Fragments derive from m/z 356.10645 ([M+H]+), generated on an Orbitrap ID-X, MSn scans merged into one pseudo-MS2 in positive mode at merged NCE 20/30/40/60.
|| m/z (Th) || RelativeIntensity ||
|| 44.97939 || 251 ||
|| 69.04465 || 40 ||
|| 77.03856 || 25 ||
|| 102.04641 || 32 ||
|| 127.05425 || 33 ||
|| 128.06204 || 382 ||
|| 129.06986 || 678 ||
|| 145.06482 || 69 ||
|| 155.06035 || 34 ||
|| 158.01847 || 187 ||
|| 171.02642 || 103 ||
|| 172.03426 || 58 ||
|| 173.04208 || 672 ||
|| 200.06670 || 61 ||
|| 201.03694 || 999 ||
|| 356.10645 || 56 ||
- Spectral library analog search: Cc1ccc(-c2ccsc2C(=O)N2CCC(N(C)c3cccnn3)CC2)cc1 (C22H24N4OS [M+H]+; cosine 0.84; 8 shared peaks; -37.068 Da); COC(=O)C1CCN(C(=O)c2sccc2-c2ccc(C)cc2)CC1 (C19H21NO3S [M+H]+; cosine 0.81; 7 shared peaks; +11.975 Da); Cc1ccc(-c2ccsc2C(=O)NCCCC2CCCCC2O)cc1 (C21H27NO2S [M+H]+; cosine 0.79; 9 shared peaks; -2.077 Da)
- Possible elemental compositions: C18H17N3O3S (+0.3 ppm), C11H17N9OS2 (-1.6 ppm), C15H18FN3O4S (-2.9 ppm); 47 CHNOPSFCl formulas within 5 ppm
- Neutral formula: C18H17N3O3S
- List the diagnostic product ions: 77.03856 = phenyl
- In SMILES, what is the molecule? Cc1ccc(-c2ccsc2C(=O)N2CCN3C(=O)NC(=O)C3C2)cc1
